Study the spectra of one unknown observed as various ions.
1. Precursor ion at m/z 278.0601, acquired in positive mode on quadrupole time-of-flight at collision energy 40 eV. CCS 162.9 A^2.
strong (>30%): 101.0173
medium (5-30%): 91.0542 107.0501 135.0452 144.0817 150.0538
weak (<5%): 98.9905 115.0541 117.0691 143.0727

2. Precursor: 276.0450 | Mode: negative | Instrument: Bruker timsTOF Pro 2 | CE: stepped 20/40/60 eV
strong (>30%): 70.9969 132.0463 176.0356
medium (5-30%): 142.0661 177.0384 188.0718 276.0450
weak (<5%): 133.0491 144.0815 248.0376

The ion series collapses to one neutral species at 277.0528 from 278.0601 as [M+H]+; 277.0523 from 276.0450 as [M-H]-.
Formula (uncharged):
C12H11N3O3S
Annotated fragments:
from the [M-H]- precursor, 176.0356 C9H6NO3-; 132.0463 C8H6NO-
Compound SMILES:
Cc1cc(C(=O)O)ccc1NC(=O)c1snnc1C
